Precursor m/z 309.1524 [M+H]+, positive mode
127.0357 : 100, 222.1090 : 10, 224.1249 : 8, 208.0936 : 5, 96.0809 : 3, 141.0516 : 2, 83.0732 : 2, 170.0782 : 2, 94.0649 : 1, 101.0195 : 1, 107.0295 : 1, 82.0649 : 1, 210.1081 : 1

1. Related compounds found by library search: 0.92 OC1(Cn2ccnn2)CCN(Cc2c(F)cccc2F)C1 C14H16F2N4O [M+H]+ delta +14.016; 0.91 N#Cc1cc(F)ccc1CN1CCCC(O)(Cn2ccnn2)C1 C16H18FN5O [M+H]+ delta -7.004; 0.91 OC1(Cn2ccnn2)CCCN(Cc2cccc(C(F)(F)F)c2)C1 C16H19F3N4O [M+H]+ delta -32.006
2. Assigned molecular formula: C15H18F2N4O
3. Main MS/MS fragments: 224.1249 C13H16F2N+; 222.1090 C13H14F2N+; 208.0936 C12H12F2N+; 127.0357 C7H5F2+; 96.0809 C6H10N+
4. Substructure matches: alcohol, tertiary amine, benzene ring, piperidine, aryl fluoride
5. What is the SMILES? c1cc(F)c(F)c(CN2CCCC(O)(Cn3ccnn3)C2)c1
6. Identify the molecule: 1-[(2,3-difluorophenyl)methyl]-3-[(1H-1,2,3-triazol-1-yl)methyl]piperidin-3-ol
7. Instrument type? Bruker timsTOF Pro 2
8. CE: 40 eV
9. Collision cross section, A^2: 162.6
